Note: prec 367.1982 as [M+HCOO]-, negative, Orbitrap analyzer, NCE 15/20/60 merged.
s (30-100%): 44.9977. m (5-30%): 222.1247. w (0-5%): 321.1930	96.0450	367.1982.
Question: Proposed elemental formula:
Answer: C16H26N4O3
Question: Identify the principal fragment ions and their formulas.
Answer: 222.1247 C11H16N3O2-
Question: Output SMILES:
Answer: Cc1cc(CC(=O)NC2CCN(C(=O)NC(C)(C)C)CC2)no1
